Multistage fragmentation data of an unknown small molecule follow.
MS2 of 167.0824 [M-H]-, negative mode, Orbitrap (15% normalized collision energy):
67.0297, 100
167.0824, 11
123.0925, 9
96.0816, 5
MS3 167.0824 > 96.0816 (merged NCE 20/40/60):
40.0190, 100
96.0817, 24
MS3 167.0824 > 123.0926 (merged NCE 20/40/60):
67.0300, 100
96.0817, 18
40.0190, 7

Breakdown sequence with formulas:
C8H11N2O2- -(CO2)-> C7H11N2-
formula: C8H12N2O2
smiles: CCC(C)n1nccc1C(=O)O
